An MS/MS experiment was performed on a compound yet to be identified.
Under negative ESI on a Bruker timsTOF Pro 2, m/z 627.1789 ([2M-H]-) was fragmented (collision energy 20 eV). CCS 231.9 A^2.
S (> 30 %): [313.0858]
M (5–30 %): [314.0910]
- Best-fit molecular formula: C13H18N2O5S
- Suggested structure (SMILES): COc1cncc(S(=O)(=O)N(C)C2(C(=O)O)CCCC2)c1
